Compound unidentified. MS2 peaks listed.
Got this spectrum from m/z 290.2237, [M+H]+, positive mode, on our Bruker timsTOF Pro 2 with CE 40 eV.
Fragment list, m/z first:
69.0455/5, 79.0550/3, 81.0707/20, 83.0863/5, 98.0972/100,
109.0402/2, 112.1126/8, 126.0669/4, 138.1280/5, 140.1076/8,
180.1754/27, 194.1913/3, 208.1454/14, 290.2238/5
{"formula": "C17H27N3O", "smiles": "C1(N(C(=O)Cn2ccnc2)C2CCCCC2)CCCCC1", "name": "N,N-dicyclohexyl-2-(1H-imidazol-1-yl)acetamide"}
